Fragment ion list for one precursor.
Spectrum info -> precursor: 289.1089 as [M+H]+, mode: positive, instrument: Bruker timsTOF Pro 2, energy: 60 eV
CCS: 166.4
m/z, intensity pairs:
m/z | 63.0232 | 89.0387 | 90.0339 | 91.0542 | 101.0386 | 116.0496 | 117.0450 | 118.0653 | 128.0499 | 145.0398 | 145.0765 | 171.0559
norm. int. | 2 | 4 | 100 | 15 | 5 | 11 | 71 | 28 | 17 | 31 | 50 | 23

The [M+H]+ assignment implies a neutral mass of 289.1089 - 1.0073 = 288.1016 Da.
10 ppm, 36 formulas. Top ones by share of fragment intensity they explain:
C17H12N4O +1.8 ppm, 100%
C14H13FN4O2 -2.2 ppm, 100%
C15H17N2O2P -4.0 ppm, 100%
C16H17ClN2O -4.6 ppm, 100%
C14H16N4OS -9.9 ppm, 100%
Equal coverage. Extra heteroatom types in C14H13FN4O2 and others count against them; C17H12N4O stands (+1.8 ppm, RDBE 14).
Product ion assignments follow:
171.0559 C10H7N2O+, loss of C7H6N2
145.0765 C9H9N2+, loss of C8H4N2O
145.0398 C8H5N2O+, loss of C9H8N2
128.0499 C9H6N+, loss of C8H7N3O
117.0450 C7H5N2+, loss of C10H8N2O
For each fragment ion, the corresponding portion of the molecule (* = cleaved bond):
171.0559 *C(=O)Nc1cnc2ccccc2c1
145.0765 *Nc1cnc2ccccc2c1
145.0398 *C(=O)c1cccc2cn[nH]c12
128.0499 *c1cnc2ccccc2c1
Spectrum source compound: O=C(Nc1cnc2ccccc2c1)c1cccc2cn[nH]c12, C17H12N4O.
